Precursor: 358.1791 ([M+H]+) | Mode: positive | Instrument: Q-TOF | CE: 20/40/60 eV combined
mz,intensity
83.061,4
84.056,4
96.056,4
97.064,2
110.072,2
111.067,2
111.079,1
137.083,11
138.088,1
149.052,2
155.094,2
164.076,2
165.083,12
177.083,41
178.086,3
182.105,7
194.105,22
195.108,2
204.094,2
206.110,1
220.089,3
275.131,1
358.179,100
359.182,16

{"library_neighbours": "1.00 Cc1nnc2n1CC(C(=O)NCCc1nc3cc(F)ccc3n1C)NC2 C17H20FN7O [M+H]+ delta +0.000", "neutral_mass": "357.1713", "formula": "C17H20FN7O", "groups": "amide, secondary amine, benzene ring, imidazole, aryl fluoride", "smiles": "Cc1nnc2n1CC(C(=O)NCCc1nc3ccc(F)cc3n1C)NC2"}
